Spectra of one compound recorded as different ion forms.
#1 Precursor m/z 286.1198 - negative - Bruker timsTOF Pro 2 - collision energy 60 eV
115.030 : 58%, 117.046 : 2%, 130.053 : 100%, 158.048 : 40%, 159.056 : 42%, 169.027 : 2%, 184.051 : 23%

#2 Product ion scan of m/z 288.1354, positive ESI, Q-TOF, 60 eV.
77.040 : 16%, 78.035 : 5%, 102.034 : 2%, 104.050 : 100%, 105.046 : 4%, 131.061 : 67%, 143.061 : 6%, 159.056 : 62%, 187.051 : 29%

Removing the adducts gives 287.1271 from 286.1198 as [M-H]-; 287.1281 from 288.1354 as [M+H]+.
Question: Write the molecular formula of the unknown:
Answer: C15H17N3O3
Question: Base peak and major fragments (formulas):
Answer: from the [M-H]- precursor, 184.051 C10H6N3O-, 159.056 C9H7N2O-, 158.048 C9H6N2O-, 130.053 C8H6N2-, 115.030 C7H3N2-
Question: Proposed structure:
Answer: COC1(C)CN(C(=O)c2cnc3nc(C)ccc3c2O)C1
